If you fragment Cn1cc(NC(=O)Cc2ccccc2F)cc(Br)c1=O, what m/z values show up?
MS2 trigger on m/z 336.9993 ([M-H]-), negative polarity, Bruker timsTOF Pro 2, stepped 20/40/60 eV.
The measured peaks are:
- > 30 %: 109.046 [C7H6F-]; 316.993 [C14H10BrN2O2-]
- 5–30 %: 78.919 [Br-]; 183.928 [C5HBrN2O-]; 336.998 [C14H11BrFN2O2-]
- ≤ 5 %: 135.025 [C8H4FO-]; 226.947 [C7H4BrN2O2-]; 237.070 [C14H9N2O2-]
Collision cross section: 170.7
